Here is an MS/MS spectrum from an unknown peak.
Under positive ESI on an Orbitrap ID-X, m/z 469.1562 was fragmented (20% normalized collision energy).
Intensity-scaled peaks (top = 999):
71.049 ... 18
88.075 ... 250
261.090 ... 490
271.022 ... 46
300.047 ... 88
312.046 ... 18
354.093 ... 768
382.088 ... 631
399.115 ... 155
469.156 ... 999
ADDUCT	[M+H]+
FORMULA	C20H28N4O5S2
SMILES	Cc1sc(-c2noc(C(C)C)n2)cc1S(=O)(=O)N1CCC(C(=O)N2CCOCC2)CC1
